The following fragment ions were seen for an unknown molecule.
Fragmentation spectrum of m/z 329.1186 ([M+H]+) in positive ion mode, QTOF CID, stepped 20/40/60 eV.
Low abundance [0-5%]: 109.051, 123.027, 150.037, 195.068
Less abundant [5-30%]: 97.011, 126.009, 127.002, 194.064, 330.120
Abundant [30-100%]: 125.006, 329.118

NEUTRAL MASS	328.1106
PRECURSOR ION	C15H17N6OS+
FRAGMENTS	194.064 C10H12NOS+; 125.006 C6H5OS+; 97.011 C5H5S+
FORMULA	C15H16N6OS
RDBE	11
GROUPS	amide, aniline nitrogen, piperazine, thiophene
NAME	1-(3-methylthiophene-2-carbonyl)-4-{[1,2,4]triazolo[1,5-a]pyrazin-5-yl}piperazine
SMILES	c1nc2cncc(N3CCN(C(=O)c4sccc4C)CC3)n2n1
